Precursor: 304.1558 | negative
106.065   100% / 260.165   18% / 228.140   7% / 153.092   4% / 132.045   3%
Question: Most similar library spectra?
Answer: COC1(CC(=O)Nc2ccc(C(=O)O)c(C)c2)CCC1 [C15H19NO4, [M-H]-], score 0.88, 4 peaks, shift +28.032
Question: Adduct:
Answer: [M-H]-
Question: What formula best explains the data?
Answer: C17H23NO4
Question: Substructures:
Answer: carboxylic acid; amide; methoxy; benzene ring
Question: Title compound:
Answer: 4-[2-(3-methoxycyclohexyl)acetamido]-2-methylbenzoic acid
Question: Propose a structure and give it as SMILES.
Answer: COC1CCCC(CC(=O)Nc2ccc(C(=O)O)c(C)c2)C1
Question: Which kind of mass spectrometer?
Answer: Bruker timsTOF Pro 2
Question: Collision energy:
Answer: 40 eV
Question: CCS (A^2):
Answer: 191.0
